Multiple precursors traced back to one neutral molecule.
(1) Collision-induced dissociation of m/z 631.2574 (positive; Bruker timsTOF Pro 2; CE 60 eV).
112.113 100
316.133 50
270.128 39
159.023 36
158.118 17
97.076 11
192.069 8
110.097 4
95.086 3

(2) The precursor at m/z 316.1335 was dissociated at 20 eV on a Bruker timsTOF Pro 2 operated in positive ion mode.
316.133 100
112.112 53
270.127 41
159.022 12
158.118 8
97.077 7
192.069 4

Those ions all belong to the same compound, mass 315.1251 from 631.2574 as [2M+H]+, 315.1262 from 316.1335 as [M+H]+.
1. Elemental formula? C13H21N3O4S
2. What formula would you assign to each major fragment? from the [M+H]+ precursor, 270.127 C12H20N3O2S+, 159.022 C5H7N2O2S+, 158.118 C8H16NO2+, 112.112 C7H14N+, 97.077 C5H9N2+
3. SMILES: Cc1n[nH]c(C)c1S(=O)(=O)N1CCCCCCC1C(=O)O
